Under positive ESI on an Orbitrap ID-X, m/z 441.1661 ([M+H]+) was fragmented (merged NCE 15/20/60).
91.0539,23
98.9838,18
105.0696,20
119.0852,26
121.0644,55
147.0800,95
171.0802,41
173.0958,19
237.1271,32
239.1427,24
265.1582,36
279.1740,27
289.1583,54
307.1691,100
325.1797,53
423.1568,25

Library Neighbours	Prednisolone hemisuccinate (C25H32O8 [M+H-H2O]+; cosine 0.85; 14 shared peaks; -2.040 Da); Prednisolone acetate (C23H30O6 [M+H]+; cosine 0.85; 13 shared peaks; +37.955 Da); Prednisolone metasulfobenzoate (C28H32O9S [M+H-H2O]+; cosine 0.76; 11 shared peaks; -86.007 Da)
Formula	C21H29O8P
Class	Steroids and steroid derivatives / Pregnane steroids
Smiles	C12CCC3=CC(=O)C=CC3(C)C1C(O)CC1(C)C2CCC1(O)C(=O)COP(=O)(O)O
Name	Prednisolone phosphate
